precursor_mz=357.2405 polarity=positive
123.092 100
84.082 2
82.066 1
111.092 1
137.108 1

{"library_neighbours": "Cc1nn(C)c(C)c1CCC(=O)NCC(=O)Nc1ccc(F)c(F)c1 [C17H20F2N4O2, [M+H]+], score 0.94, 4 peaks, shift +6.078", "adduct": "[M+H]+", "formula": "C19H28N6O", "fragments": "123.092 C7H11N2+", "smiles": "Cc1nn(C)c(C)c1CCC(=O)N1CCCC1Cn1cc(C2CC2)nn1", "instrument": "Bruker timsTOF Pro 2", "collision_energy": "60 eV", "ccs": "178.5"}
